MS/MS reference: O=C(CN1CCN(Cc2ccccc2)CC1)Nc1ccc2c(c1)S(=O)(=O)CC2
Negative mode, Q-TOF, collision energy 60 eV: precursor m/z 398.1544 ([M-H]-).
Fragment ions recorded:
x 222.0236 rel_int 100, x 182.0288 rel_int 34, x 118.0666 rel_int 20, x 251.0496 rel_int 13, x 208.0077 rel_int 11, x 144.0456 rel_int 8, x 158.0616 rel_int 6, x 134.0614 rel_int 5, x 189.9960 rel_int 2
